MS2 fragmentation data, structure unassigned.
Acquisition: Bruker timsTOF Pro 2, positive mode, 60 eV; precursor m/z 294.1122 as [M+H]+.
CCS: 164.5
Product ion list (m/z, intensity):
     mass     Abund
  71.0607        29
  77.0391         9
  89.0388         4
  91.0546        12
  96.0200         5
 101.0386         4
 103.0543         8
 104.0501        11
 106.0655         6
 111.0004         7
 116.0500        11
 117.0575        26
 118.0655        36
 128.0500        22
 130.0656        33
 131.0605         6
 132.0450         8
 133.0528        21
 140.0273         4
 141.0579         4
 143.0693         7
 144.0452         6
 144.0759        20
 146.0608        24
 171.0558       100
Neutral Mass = 293.1043
Precursor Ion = C13H17ClN5O+
Fragments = 130.0656 C9H8N+, 118.0655 C8H8N+, 117.0575 C8H7N+
Diagnostic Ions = 77.0391 = phenyl
Formula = C13H16ClN5O
Rdbe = 8
Groups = amide; primary amine; benzene ring; aryl chloride
Name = 1-(2-aminoethyl)-N-(3-chlorophenyl)-N-ethyl-1H-1,2,3-triazole-4-carboxamide
Smiles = CCN(C(=O)c1cn(CCN)nn1)c1cccc(Cl)c1
